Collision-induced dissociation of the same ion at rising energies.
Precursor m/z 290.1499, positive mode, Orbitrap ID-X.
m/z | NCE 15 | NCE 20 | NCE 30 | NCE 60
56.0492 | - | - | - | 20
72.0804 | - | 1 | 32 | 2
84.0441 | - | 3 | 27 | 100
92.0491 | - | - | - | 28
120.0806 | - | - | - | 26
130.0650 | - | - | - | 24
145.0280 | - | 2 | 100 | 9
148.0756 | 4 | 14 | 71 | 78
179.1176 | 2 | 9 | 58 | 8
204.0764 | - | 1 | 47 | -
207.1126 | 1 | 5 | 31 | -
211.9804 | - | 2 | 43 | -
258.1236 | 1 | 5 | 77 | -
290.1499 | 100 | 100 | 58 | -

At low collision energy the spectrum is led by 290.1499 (C15H20N3O3+); at high energy, 84.0441 (C4H6NO+) takes over.
Adduct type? [M+H]+. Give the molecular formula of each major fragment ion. 258.1236 C14H16N3O2+; 207.1126 C11H15N2O2+; 204.0764 C10H10N3O2+; 179.1176 C10H15N2O+; 148.0756 C9H10NO+; 130.0650 C9H8N+; 120.0806 C8H10N+; 92.0491 C6H6N+. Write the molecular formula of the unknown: C15H19N3O3. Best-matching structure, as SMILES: CN(C(=O)C1CCC(=O)N1)C1CCOC1c1cccnc1.
